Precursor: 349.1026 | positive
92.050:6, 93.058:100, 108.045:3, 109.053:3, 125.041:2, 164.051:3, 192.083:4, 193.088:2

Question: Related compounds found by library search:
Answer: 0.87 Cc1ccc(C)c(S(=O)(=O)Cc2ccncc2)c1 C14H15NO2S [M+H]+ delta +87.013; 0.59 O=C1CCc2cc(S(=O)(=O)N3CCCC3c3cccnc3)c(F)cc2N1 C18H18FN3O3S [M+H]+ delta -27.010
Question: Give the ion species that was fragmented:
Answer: [M+H]+
Question: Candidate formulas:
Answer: C12H13ClN10O (-2.6 ppm), C17H17FN2O3S (+2.7 ppm), C25H16S (-5.6 ppm), C10H20ClF2N4O3P (+6.8 ppm), C16H25ClO2S2 (-9.0 ppm); 108 CHNOPSFCl formulas within 10 ppm
Question: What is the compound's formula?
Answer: C17H17FN2O3S
Question: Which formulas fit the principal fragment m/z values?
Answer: 192.083 C11H11FNO+, 93.058 C6H7N+
Question: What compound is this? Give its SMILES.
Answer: Cc1cc(F)c(S(=O)(=O)Nc2ccccc2)cc1NC(=O)C1CC1
Question: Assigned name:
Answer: N-[4-fluoro-2-methyl-5-(phenylsulfamoyl)phenyl]cyclopropanecarboxamide
Question: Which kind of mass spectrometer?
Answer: Bruker timsTOF Pro 2
Question: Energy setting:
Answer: 40 eV
Question: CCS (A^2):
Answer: 179.3
